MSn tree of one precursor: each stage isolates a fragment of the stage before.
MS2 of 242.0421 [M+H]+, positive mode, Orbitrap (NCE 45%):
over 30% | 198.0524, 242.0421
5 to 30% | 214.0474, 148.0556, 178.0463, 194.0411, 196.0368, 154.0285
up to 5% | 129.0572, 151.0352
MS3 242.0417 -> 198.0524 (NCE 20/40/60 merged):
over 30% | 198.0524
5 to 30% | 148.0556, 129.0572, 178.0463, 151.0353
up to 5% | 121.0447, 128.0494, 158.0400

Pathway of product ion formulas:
C11H7F3NO2+ -(CO2)-> C10H7F3N+
1. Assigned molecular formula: C11H6F3NO2
2. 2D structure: O=C(O)c1cnc2ccccc2c1C(F)(F)F
3. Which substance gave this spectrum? 4-(trifluoromethyl)quinoline-3-carboxylic Acid
